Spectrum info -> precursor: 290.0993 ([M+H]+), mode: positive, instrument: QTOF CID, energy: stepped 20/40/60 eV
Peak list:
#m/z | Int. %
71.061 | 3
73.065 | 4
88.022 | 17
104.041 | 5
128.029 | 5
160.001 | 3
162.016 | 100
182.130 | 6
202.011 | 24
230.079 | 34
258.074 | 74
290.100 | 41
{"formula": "C11H19N3O2S2", "smiles": "COC(=O)C(Sc1nnc(N(C)C)s1)C(C)(C)C", "name": "methyl 2-{[5-(dimethylamino)-1,3,4-thiadiazol-2-yl]sulfanyl}-3,3-dimethylbutanoate"}
